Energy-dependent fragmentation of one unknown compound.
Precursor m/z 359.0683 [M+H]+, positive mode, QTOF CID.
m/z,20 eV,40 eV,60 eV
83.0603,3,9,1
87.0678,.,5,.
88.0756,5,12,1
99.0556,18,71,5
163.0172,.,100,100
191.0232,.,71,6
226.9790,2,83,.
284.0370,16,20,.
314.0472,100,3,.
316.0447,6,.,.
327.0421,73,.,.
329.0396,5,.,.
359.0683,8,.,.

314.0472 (C11H12F4NO3S+) dominates at low energy and 163.0172 (C4H7N2O3S+) at high energy.
Q: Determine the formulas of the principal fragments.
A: 327.0421 C11H11F4N2O3S+, 314.0472 C11H12F4NO3S+, 284.0370 C10H10F4NO2S+, 226.9790 C7H3F4O2S+, 163.0172 C4H7N2O3S+, 99.0556 C4H7N2O+, 88.0756 C4H10NO+
Q: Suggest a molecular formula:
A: C12H14F4N2O4S
Q: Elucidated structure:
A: c1cc(F)c(C(F)(F)F)cc1S(=O)(=O)N(CCOC)CC(N)=O
Q: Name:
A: 2-[N-(2-methoxyethyl)-4-fluoro-3-(trifluoromethyl)benzenesulfonamido]acetamide
